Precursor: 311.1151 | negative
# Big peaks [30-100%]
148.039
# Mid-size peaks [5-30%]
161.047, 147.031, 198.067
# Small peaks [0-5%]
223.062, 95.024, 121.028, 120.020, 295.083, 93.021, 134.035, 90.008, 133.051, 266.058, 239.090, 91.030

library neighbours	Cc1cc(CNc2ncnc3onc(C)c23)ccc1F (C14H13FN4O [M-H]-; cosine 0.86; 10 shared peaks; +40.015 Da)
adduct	[M-H]-
neutral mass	312.1222
formula	C16H16N4O3
precursor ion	C16H15N4O3-
fragments	161.047 C7H5N4O-; 148.039 C8H6NO2-; 147.031 C6H3N4O-
rdbe	11
smiles	CCOC(=O)c1ccc(CNc2ncnc3onc(C)c23)cc1
instrument	Bruker timsTOF Pro 2
collision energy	40 eV
ccs	191.0
